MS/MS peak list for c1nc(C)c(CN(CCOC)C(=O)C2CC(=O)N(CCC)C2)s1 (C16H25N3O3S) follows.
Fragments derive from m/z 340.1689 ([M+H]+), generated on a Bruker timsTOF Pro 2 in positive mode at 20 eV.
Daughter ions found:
88.0765(3) "C4H10NO+"
112.0223(79) "C5H6NS+"
126.0563(3) "C6H8NO2+"
158.0818(9) "C7H12NO3+"
197.1299(4) "C10H17N2O2+"
229.1553(100) "C11H21N2O3+"
241.1013(9) "C11H17N2O2S+"
241.1553(22) "C12H21N2O3+"
269.0963(29) "C12H17N2O3S+"
340.1701(34) "C16H26N3O3S+"
